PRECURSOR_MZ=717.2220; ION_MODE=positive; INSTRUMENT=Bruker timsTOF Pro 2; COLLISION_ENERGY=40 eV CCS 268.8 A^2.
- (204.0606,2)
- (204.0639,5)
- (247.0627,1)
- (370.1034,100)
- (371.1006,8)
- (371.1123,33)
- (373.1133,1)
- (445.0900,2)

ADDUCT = [2M+Na]+
FORMULA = C18H18FNO5
RDBE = 10
SMILES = COc1cc(OC)cc(C(=O)NC(CC(=O)O)c2ccc(F)cc2)c1
